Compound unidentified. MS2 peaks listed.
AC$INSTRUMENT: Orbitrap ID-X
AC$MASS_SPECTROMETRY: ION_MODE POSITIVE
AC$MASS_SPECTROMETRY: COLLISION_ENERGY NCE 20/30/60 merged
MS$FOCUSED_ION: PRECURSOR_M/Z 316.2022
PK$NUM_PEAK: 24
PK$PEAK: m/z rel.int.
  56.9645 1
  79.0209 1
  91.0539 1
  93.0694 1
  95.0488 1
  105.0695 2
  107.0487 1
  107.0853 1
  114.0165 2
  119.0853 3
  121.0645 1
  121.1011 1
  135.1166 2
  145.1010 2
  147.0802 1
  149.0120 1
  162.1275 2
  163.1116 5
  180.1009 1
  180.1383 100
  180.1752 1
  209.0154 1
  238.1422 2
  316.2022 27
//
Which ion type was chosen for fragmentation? [M+H]+
Provide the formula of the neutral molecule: C18H25N3O2
What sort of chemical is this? Organic acids and derivatives > Carboxylic acids and derivatives > Amino acids, peptides, and analogues
Any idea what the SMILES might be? N#CC1CC2CC2N1C(=O)C(N)C12CC3CC(CC(O)(C3)C1)C2
Structure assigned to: Saxagliptin
